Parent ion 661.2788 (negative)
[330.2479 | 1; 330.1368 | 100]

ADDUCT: [2M-H]-
FORMULA: C19H17N5O
INSTRUMENT: Bruker timsTOF Pro 2
COLLISION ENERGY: 20 eV
CCS: 252.9
